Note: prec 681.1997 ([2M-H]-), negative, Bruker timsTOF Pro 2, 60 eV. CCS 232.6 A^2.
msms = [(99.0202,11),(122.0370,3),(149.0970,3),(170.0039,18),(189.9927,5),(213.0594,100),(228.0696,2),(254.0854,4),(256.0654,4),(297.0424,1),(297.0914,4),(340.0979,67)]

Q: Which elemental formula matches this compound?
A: C14H19N3O5S
Q: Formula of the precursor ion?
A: C28H37N6O10S2-
Q: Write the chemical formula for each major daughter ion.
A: 213.0594 C10H13O3S-; 189.9927 C4H4N3O4S-; 99.0202 C3H3N2O2-
Q: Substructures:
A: sulfonamide, benzene ring
Q: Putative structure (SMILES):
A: o1[nH]c(CCNS(=O)(=O)c2ccc(OC(C)C)c(C)c2)nc1=O
